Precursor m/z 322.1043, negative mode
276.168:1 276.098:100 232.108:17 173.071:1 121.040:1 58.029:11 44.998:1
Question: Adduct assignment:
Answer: [M+HCOO]-
Question: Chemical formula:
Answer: C13H15N3O4
Question: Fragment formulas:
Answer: 276.098 C13H14N3O4-, 232.108 C12H14N3O2-, 58.029 C2H4NO-
Question: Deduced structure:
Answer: CC(=O)NC1CCN(C(=O)c2ccc(C(=O)O)nc2)C1
Question: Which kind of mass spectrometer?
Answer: Orbitrap ID-X
Question: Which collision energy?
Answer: NCE 20
